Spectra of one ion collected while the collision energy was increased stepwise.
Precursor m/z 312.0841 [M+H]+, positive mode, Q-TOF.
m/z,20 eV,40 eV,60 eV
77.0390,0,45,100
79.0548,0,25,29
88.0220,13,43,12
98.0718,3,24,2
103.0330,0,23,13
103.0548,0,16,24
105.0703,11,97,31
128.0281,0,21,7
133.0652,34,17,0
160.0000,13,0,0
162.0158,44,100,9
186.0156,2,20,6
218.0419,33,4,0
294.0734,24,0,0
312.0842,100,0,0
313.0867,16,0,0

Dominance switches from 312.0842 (C13H18N3O2S2+) to 77.0390 (C6H5+) across the collision energy range.
Q: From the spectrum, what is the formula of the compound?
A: C13H17N3O2S2
Q: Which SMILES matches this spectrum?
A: CCNc1nnc(SCC(O)COc2ccccc2)s1
Q: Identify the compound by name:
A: 1-{[5-(ethylamino)-1,3,4-thiadiazol-2-yl]sulfanyl}-3-phenoxypropan-2-ol
